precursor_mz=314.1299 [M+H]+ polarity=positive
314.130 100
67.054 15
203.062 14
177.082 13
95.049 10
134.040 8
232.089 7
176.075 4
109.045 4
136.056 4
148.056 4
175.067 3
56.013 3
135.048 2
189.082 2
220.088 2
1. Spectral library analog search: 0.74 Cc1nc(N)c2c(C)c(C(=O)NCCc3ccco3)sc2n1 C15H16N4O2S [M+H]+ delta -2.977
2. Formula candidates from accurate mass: C17H16FN3O2 (-0.1 ppm), C11H24ClN3O3S (-0.2 ppm), C19H20ClNO (-2.3 ppm), C12H16F5N3O (+4.1 ppm), C10H13F2N9O (+4.8 ppm); 19 CHNOPSFCl formulas within 5 ppm
3. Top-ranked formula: C17H16FN3O2
4. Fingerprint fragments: 109.045 = fluorobenzyl
5. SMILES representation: Cn1nc(-c2ccc(F)cc2)cc1C(=O)NCCc1ccoc1
6. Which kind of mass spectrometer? Orbitrap ID-X
7. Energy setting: stepped or merged NCE 15/20/45/60
